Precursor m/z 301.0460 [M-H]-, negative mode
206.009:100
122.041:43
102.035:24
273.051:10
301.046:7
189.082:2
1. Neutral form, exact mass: 302.0537
2. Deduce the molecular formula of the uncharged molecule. C12H12F2N2O3S
3. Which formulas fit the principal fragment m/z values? 273.051 C11H11F2N2O2S-, 206.009 C7H6F2NO2S-
4. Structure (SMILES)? c1cc(S(=O)(=O)NCCc2cnoc2)ccc1C(F)F
5. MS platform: Bruker timsTOF Pro 2
6. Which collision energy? stepped 20/40/60 eV
7. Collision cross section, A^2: 232.6
